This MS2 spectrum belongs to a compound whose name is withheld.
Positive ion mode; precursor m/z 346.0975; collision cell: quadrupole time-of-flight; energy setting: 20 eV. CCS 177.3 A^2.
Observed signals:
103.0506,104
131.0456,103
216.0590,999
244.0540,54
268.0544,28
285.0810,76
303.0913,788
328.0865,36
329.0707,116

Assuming [M+H]+, subtracting the adduct gives 346.0975 - 1.0073 = 345.0902 Da for the neutral.
Tolerance 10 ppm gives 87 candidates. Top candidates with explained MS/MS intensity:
C15H15N5O3S +1.9 ppm, 100%
C7H16F5N5O3S +2.4 ppm, 96%
C14H17ClFN3O4 +3.1 ppm, 100%
C13H17FN3O5P +3.6 ppm, 100%
C11H19F3N3O2PS +4.2 ppm, 100%
Both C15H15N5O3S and C14H17ClFN3O4 rationalize the MS/MS pattern to the same extent, and the correct formula is C14H17ClFN3O4 (+3.1 ppm, RDBE 7).
Observed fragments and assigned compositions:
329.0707 C14H15ClFN2O4+, loss of ammonia (H3N)
303.0913 C13H17ClFN2O3+, loss of isocyanic acid (CHNO)
285.0810 C13H15ClFN2O2+, loss of CH3NO2
244.0540 C11H12ClFNO2+, loss of C3H6N2O2
216.0590 C10H12ClFNO+, loss of C4H6N2O3
131.0456 C4H7N2O3+, loss of C10H11ClFNO
103.0506 C3H7N2O2+, loss of C11H11ClFNO2
Formula C14H17ClFN3O4 - structure NC(=O)NC(CO)C(=O)N1CCOC(c2ccc(F)cc2Cl)C1.
